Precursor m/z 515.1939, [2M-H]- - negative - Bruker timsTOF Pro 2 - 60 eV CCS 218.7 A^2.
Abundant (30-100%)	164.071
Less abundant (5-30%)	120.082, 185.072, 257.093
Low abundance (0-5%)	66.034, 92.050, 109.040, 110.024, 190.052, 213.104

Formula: C14H14N2O3. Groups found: carboxylic acid, amide, benzene ring. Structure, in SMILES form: O=C(O)CCc1ccc(NC(=O)c2ccc[nH]2)cc1.
